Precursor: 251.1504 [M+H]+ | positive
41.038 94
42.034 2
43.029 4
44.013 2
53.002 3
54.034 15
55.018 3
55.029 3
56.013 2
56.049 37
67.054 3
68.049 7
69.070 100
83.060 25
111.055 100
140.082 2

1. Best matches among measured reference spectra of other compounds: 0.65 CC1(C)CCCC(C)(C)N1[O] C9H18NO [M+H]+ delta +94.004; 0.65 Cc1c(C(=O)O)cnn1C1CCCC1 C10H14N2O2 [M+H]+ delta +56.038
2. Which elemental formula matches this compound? C12H18N4O2
3. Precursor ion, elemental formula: C12H19N4O2+
4. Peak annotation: 111.055 C5H7N2O+, 83.060 C4H7N2+, 69.070 C5H9+, 56.049 C3H6N+, 41.038 C3H5+
5. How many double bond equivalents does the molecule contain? 6
6. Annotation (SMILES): O=C(NCc1nc(C2CC2)no1)NC1CCCC1
7. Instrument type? Orbitrap ID-X
8. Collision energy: 60% (normalized)
